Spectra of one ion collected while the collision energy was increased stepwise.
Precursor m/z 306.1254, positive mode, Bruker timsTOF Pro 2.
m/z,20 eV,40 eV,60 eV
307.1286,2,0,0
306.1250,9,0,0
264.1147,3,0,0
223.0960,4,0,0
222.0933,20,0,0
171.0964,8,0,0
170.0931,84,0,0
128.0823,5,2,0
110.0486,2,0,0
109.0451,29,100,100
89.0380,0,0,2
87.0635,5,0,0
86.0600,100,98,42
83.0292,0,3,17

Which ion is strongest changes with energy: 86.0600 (C4H8NO+) at the low end, 109.0451 (C7H6F+) at the high end.
adduct	[M+H]+
fragments	222.0933 C12H13FNO2+; 109.0451 C7H6F+; 86.0600 C4H8NO+
formula	C15H16FN3O3
smiles	Cc1nc(C2COCCN2C(=O)Cc2ccccc2F)no1
